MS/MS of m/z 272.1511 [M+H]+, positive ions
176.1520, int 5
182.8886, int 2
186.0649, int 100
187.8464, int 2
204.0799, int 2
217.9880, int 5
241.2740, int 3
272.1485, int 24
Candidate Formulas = C14H17N5O (+1.9 ppm), C11H18FN5O2 (-2.3 ppm), C10H22FNO6 (+2.6 ppm), C8H19F2N5O3 (-6.5 ppm), C11H23F2NO2S (+7.6 ppm); 14 CHNOPSFCl formulas within 10 ppm
Formula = C14H17N5O
Smiles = c1cc(-n2cncn2)c(C)cc1C(=O)N1CCC(N)C1
Instrument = Bruker timsTOF Pro 2
Collision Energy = 20 eV
Ccs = 188.8
